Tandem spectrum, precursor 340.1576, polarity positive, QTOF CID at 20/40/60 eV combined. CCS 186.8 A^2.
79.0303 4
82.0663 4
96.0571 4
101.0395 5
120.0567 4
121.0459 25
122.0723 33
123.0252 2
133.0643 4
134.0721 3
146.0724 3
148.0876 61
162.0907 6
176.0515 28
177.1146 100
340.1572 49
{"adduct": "[M+H]+", "candidate_formulas": "C18H18FN5O (+2.3 ppm), C14H23F2NO6 (+2.9 ppm), C13H18F5N5 (+6.2 ppm), C17H22FNO5 (+6.3 ppm), C15H22FN5OS (-7.6 ppm); 41 CHNOPSFCl formulas within 10 ppm", "formula": "C18H18FN5O", "smiles": "Fc1cccc(-c2cnc(CN3CCN(c4ncccn4)CC3)o2)c1"}
